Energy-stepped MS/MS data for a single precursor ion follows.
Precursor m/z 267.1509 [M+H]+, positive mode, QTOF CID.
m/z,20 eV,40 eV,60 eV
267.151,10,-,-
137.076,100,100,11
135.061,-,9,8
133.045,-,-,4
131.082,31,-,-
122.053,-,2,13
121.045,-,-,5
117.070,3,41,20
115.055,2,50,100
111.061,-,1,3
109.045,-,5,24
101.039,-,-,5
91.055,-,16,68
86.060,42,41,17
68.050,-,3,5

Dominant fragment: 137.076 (C9H10F+) at low energy, 115.055 (C9H7+) at high energy.
{"formula": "C14H19FN2O2", "smiles": "Cc1ccc(C(C)NC(=O)C2CC(O)CN2)cc1F", "name": "N-[1-(3-fluoro-4-methylphenyl)ethyl]-4-hydroxypyrrolidine-2-carboxamide"}
